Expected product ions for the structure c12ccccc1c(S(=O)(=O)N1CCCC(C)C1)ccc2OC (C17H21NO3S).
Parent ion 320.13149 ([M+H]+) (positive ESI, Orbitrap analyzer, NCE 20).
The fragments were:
mass,height,Annotation
98.09627,15,C6H12N+
157.06467,12,C11H9O+
173.05971,25,
175.07537,6,
221.02664,100,C11H9O3S+
320.13073,30,C17H22NO3S+
